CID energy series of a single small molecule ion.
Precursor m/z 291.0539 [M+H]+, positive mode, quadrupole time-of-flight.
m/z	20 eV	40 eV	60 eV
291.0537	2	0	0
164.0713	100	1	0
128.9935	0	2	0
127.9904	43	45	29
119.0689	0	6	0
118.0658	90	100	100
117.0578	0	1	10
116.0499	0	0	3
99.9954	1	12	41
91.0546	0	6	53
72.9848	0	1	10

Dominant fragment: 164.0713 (C9H10NO2+) at low energy, 118.0658 (C8H8N+) at high energy.
1. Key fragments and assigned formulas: 164.0713 C9H10NO2+; 127.9904 C5H3ClNO+; 118.0658 C8H8N+; 117.0578 C8H7N+; 99.9954 C4H3ClN+; 91.0546 C7H7+
2. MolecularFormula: C14H11ClN2O3
3. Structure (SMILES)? O=C(O)C1CN(C(=O)c2cc(Cl)c[nH]2)c2ccccc21
